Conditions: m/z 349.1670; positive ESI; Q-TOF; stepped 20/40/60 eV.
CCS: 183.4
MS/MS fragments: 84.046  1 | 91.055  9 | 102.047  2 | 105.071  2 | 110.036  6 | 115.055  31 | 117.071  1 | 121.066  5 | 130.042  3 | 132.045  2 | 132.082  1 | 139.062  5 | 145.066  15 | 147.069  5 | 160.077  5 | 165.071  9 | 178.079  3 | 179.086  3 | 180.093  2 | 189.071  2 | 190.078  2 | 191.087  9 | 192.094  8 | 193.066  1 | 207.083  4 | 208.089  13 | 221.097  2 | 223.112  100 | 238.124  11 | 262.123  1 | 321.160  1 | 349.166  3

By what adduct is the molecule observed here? [M+H]+. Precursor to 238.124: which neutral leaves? C4H5N3O. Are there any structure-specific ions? 121.066 = methoxybenzyl; 91.055 = benzyl/tropylium. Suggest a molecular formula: C20H20N4O2. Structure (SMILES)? COc1ccc2c(c1)CN(C(=O)c1n[nH]nc1C)C(c1ccccc1)C2.
